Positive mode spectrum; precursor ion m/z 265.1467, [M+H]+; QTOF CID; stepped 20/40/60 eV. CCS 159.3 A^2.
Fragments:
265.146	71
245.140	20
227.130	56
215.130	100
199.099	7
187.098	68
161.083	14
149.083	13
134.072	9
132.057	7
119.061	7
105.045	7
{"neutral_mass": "264.1386", "precursor_ion": "C13H18FN4O+", "fragments": "245.140 C13H17N4O+, 227.130 C13H15N4+, 187.098 C10H11N4+", "neutral_losses": "FH (hydrogen fluoride) to 245.140", "formula": "C13H17FN4O", "rdbe": "7", "groups": "alcohol; nitrile; piperidine", "smiles": "Cc1nnc(N2CCCC(F)(CO)C2)c(C#N)c1C"}
